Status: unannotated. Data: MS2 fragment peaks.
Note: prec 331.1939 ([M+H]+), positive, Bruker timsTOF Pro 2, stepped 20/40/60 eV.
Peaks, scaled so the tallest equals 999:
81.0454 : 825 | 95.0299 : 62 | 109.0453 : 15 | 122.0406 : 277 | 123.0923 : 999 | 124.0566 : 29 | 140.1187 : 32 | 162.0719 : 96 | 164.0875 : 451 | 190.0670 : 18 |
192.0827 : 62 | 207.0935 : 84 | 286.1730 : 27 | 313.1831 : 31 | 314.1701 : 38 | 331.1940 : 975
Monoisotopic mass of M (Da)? 330.1856. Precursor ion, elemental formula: C18H24FN4O+. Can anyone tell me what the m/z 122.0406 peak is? C7H5FN+. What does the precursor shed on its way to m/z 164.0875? C8H13N3O. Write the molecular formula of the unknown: C18H23FN4O. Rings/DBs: 9. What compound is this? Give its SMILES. CC(C)n1ccc(CNC(=O)C2CCN(c3ccccc3F)C2)n1. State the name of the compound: 1-(2-fluorophenyl)-N-{[1-(propan-2-yl)-1H-pyrazol-3-yl]methyl}pyrrolidine-3-carboxamide.
